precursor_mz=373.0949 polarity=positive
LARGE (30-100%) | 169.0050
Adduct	[M+H]+
Candidate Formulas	C19H17ClN2O4 (-0.2 ppm), C9H21Cl2F3N6S (-0.4 ppm), C12H17ClN8O2S (-2.0 ppm), C8H20Cl2F2N6O4 (-4.0 ppm); 73 CHNOPSFCl formulas within 5 ppm
Formula	C19H17ClN2O4
Smiles	COc1cccc(-c2cc(CNC(=O)c3cc(Cl)ccc3OC)no2)c1
Instrument	Orbitrap ID-X
Collision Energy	NCE 30
